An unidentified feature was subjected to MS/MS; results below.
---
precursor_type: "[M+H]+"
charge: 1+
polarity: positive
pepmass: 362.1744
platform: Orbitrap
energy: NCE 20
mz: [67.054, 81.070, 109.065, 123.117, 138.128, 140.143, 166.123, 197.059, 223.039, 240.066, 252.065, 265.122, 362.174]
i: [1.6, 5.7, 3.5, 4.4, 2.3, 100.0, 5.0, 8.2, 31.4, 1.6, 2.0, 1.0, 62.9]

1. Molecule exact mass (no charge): 361.1669
2. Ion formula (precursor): C18H25ClN5O+
3. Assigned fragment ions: 223.039 C9H8ClN4O+; 197.059 C8H10ClN4+; 140.143 C9H18N+
4. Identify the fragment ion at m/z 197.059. C8H10ClN4+
5. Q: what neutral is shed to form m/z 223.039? C9H17N
6. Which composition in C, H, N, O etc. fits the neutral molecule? C18H24ClN5O
7. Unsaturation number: 9
8. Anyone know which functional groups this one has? urea; pyrazole; pyrimidine; aryl chloride
9. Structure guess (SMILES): O=C(NCCc1cnc2c(Cl)cnn2c1)N1CC(C2CCCCC2)C1
